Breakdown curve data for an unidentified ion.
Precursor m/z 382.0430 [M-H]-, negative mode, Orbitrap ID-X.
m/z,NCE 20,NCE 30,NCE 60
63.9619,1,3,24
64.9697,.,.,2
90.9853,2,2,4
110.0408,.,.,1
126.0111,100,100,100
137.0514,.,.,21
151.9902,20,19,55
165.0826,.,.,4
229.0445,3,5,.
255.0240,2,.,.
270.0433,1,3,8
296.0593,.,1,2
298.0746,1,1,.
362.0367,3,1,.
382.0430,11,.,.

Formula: C16H15ClFN3O3S
Smiles: O=C(Cc1ccc(Cl)cn1)Nc1cc(N2CCCS2(=O)=O)ccc1F
